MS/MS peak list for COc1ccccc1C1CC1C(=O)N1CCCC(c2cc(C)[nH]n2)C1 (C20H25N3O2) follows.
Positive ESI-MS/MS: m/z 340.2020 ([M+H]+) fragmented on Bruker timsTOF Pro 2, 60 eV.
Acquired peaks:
> 30 %: 160.0523 [C8H6N3O+], 131.0495 [C9H7O+], 91.0545 [C7H7+], 115.0546 [C9H7+], 132.0567 [C7H6N3+], 95.0605 [C5H7N2+], 97.0763 [C5H9N2+] | 5–30 %: 137.1074 [C8H13N2+], 144.0573 [C8H6N3+], 127.0545 [C10H7+], 147.0816 [C10H11O+], 117.0694 [C9H9+], 104.0620 [C8H8+], 107.0493 [C7H7O+], 70.0653 [C4H8N+], 149.1076 [C9H13N2+]
CCS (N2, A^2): 187.5
